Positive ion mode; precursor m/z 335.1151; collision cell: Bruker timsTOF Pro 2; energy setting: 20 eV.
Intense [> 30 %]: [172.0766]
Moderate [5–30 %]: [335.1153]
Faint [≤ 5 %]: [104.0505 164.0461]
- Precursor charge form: [M+H]+
- What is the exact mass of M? 334.1066
- Formula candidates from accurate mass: C12H20Cl2N6O (+0.8 ppm), C13H17F3N4OS (+0.9 ppm), C18H14N4O3 (+3.7 ppm); 80 CHNOPSFCl formulas within 10 ppm
- So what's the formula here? C18H14N4O3
- Assigned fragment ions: 172.0766 C11H10NO+
- Output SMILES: Cc1oc(-c2ccccc2)nc1Cn1c(-c2ccccn2)noc1=O
- Give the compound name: 4-[(5-methyl-2-phenyl-1,3-oxazol-4-yl)methyl]-3-(pyridin-2-yl)-4,5-dihydro-1,2,4-oxadiazol-5-one
